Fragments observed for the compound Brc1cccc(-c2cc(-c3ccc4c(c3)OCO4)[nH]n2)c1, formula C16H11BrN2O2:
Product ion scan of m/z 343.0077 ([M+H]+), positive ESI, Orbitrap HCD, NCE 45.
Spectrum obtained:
<moz>104.049 132.044 135.044 178.078 181.960 206.084 234.079 256.996 263.082 264.090 285.003 312.998 343.008</moz>
<ab>2 3 5 19 4 6 8 4 8 75 100 26 15</ab>
<ann>"" "" "" "" "" "C14H10N2+" "C15H10N2O+" "" "C16H11N2O2+" "C16H12N2O2+" "C14H10BrN2+" "C15H10BrN2O+" "C16H12BrN2O2+"</ann>
